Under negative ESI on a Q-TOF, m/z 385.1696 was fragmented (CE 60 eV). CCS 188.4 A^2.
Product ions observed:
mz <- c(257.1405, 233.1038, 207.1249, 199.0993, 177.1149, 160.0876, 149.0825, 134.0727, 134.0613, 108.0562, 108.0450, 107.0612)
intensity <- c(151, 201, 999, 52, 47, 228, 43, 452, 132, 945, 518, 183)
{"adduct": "[M+HCOO]-", "neutral_mass": "340.1711", "precursor_ion": "C17H23F2N4O4-", "fragments": "207.1249 C10H15N4O-, 160.0876 C9H10N3-, 134.0727 C7H8N3-, 108.0562 C5H6N3-, 108.0450 C6H6NO-", "formula": "C16H22F2N4O2", "rdbe": "7", "groups": "amide, pyrimidine", "smiles": "Cc1nccc(NC2COCCC2NC(=O)CC2CC(F)(F)C2)n1"}
